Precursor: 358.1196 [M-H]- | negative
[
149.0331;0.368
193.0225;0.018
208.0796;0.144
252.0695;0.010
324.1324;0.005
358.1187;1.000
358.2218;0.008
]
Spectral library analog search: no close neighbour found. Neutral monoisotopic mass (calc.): 359.1279. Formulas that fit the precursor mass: C11H23F2N5O2S2 (+2.1 ppm), C16H20F3N3OS (-2.9 ppm), C12H26ClN3O5S (-3.6 ppm); 43 CHNOPSFCl formulas within 5 ppm. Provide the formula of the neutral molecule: C16H20F3N3OS. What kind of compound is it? Organoheterocyclic compounds > Azoles > Pyrazoles. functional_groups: amide; thiophene; pyrazole; trifluoromethyl. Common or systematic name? Penthiopyrad. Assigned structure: s1ccc(NC(=O)c2cn(C)nc2C(F)(F)F)c1C(C)CC(C)C. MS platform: Orbitrap ID-X. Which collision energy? 20% (normalized).
